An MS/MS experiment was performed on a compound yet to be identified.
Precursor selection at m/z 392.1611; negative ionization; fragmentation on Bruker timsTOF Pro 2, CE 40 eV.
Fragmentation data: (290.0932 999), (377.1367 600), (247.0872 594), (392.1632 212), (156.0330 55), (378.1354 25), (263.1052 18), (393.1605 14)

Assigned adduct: [M-H]-. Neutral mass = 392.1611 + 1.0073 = 393.1684 Da.
Of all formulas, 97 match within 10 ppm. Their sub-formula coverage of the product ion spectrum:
C12H21F2N9O4 -0.2 ppm, 98%
C14H27N5O6S +0.4 ppm, 98%
C18H27F3NO3P +0.8 ppm, 98%
C22H23N3O4 -1.2 ppm, 98%
C15H20FN9O3 +2.7 ppm, 98%
Fragment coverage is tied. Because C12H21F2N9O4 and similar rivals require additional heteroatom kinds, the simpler C22H23N3O4 is chosen (-1.2 ppm; RDBE 13).
Fragment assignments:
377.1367 C21H19N3O4-, loss of a methyl radical (CH3)
290.0932 C17H12N3O2-, loss of C5H10O2
247.0872 C16H11N2O-, loss of C6H11NO3
Formula C22H23N3O4 - structure COc1ccc(-c2cc(NC(=O)C3COCCO3)n(-c3cccc(C)c3)n2)cc1.
